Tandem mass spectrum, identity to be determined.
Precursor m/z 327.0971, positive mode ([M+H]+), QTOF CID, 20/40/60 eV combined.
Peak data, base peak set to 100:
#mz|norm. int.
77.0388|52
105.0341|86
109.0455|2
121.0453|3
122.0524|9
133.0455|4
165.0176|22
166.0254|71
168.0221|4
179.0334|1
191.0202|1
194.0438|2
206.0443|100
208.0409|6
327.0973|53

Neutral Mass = 326.0889
Precursor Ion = C18H16FN2OS+
Fragments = 206.0443 C11H9FNS+; 105.0341 C7H5O+; 77.0388 C6H5+
Diagnostic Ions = 105.0341 = benzoyl, 77.0388 = phenyl
Formula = C18H15FN2OS
Rdbe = 12
Groups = amide; benzene ring; thiazole; aryl fluoride
Smiles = Cc1sc(CNC(=O)c2ccccc2)nc1-c1ccc(F)cc1
